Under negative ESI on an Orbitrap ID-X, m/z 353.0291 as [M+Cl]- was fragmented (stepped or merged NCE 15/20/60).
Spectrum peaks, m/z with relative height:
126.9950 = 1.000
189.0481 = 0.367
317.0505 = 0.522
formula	C16H15ClN2OS
groups	thioether; benzene ring; imidazole; aryl chloride
smiles	Clc1ccc(OCCSCc2nc3ccccc3[nH]2)cc1
